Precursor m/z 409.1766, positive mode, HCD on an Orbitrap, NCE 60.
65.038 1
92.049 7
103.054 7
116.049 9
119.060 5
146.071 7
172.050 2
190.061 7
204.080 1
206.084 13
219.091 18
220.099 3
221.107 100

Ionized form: [M+H]+. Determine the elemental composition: C24H20N6O. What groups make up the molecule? amide, benzene ring, pyridine, imidazole, pyrazole. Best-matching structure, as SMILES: c1(C(Cc2ccccc2)NC(=O)c2cc(-c3ccccn3)n[nH]2)nc2ccccc2[nH]1.
